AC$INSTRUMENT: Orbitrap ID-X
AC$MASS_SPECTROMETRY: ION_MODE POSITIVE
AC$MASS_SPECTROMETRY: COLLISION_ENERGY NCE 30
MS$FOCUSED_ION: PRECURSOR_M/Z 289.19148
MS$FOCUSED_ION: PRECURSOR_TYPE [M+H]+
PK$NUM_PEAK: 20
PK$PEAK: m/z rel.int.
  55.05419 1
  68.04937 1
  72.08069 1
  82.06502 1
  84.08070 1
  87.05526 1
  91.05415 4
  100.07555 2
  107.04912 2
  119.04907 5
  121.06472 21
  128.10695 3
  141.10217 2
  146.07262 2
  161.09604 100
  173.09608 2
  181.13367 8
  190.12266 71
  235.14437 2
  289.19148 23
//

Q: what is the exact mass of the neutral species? 288.1838. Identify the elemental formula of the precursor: C17H25N2O2+. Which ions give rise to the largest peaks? 190.12266 C12H16NO+, 181.13367 C10H17N2O+, 161.09604 C11H13O+, 121.06472 C8H9O+, 119.04907 C8H7O+, 91.05415 C7H7+. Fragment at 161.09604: C11H13O+. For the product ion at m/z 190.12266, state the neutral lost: C5H9NO. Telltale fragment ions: 91.05415 = benzyl/tropylium. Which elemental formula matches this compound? C17H24N2O2. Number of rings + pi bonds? 7. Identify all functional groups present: amide, methoxy, tertiary amine, benzene ring, pyrrolidine. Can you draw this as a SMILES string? COc1ccccc1C1CCCN1CC(=O)NCC1CC1.
